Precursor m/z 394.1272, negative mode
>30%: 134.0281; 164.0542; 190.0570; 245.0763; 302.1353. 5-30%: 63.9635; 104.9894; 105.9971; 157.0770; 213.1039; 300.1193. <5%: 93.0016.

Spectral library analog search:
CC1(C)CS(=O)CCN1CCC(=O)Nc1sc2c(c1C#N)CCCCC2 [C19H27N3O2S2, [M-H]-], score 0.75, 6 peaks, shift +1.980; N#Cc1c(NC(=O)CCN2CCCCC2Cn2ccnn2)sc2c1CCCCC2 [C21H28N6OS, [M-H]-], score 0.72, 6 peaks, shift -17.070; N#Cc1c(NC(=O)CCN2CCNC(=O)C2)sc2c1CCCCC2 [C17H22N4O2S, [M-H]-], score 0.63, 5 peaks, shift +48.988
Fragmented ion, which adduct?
[M-H]-
Give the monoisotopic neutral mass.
395.1337
Formula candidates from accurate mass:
C18H25N3O3S2 (+1.9 ppm), C12H27FNO10P (-3.0 ppm), C10H22Cl2F3N9 (+4.4 ppm), C12H19F2N7O6 (-5.1 ppm), C22H21NO6 (-6.1 ppm); 132 CHNOPSFCl formulas within 10 ppm
Assigned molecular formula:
C18H25N3O3S2
Key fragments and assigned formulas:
300.1193 C16H18N3OS-, 245.0763 C13H13N2OS-, 190.0570 C10H10N2S-, 164.0542 C9H10NS-, 134.0281 C4H8NO2S-, 105.9971 C2H4NO2S-, 104.9894 C2H3NO2S-, 63.9635 O2S-
Annotation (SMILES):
CCS(=O)(=O)N1CCCC(C(=O)Nc2sc3c(c2C#N)CCCCC3)C1
Instrument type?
Bruker timsTOF Pro 2
Energy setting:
60 eV
CCS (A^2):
192.9
